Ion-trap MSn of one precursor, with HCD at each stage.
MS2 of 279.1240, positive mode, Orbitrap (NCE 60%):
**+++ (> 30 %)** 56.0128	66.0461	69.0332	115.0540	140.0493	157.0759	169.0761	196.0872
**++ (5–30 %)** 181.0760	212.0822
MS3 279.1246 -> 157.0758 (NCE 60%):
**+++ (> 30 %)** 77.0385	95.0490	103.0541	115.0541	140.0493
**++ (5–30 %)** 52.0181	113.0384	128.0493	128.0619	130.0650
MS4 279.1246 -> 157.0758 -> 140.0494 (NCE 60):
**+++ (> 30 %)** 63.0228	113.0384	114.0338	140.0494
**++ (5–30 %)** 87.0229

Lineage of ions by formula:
C16H15N4O+ -(C6H6N2O)-> C10H9N2+ -(H3N)-> C10H6N+
1. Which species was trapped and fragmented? [M+H-H2O]+
2. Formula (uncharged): C16H16N4O2
3. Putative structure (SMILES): OC(c1ccccc1)c1cnn(Cc2noc(C3CC3)n2)c1
